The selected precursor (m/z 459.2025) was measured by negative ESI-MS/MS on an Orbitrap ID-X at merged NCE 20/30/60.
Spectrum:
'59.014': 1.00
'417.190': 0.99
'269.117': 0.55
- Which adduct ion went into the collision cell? [M-H]-
- Provide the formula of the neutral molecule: C25H32O8
- Can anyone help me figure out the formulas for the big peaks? 417.190 C23H29O7-; 269.117 C17H17O3-; 59.014 C2H3O2-
- NEUTRAL_LOSSES: C2H2O (ketene) to 417.190
- What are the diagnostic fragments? 59.014 = acetate or sugar cross-ring ion
- Any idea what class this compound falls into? Lipids and lipid-like molecules > Prenol lipids > Diterpenoids
- Which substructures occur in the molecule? ester, ketone, phenol, methoxy, benzene ring
- What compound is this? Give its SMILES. COC(=O)C1(C)CCC(OC(C)=O)C2(C)c3c(O)cc(C(C)C)cc3C(=O)C(OC(C)=O)C12
